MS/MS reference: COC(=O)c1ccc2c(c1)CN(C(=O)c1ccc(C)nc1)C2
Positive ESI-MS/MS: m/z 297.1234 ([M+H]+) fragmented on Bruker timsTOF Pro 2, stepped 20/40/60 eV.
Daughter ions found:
intense [above 30% of base peak]:
122.0607 [C7H8NO+]	297.1245 [C17H17N2O3+]
moderate [5-30%]:
92.0502 [C6H6N+]	93.0578 [C6H7N+]	94.0658 [C6H8N+]	176.0715 [C10H10NO2+]
faint [below 5%]:
78.0350 [C5H4N+]	147.0560 [C8H7N2O+]
